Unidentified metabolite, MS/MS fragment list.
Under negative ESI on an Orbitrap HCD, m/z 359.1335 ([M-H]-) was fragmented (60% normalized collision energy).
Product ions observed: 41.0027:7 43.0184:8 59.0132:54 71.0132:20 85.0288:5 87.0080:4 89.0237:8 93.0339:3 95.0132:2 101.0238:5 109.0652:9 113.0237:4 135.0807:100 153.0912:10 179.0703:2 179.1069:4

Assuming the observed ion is [M-H]-, M is 359.1335 + 1.0073 = 360.1408 Da.
Filtering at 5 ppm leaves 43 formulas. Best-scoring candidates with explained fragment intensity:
C13H16N10O3 +0.3 ppm, 100%
C20H24O4S +3.5 ppm, 100%
C16H24O9 -3.5 ppm, 100%
Tie-break: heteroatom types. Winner C16H24O9 (-3.5 ppm, RDBE 5); runner-up C13H16N10O3 needs more element kinds.
Going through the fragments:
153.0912 C9H13O2-, loss of C7H10O7
135.0807 C9H11O-, loss of C7H12O8
109.0652 C7H9O-, loss of C9H14O8
89.0237 C3H5O3-, loss of C13H18O6
71.0132 C3H3O2-, loss of C13H20O7
59.0132 C2H3O2-, loss of C14H20O7; acetate or sugar cross-ring ion
43.0184 C2H3O-, loss of C14H20O8
Assign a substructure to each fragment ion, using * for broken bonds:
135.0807 *C1=COC(*)C2C(C)CCC12
71.0132 *C=C(*)C(=O)O
Name: 8-Epideoxyloganic acid; Formula: C16H24O9; SMILES: CC1CCC2C(C(=O)O)=COC(OC3OC(CO)C(O)C(O)C3O)C12
Natural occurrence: Argylia radiata, Nepeta cataria, Pedicularis verticillata, among others
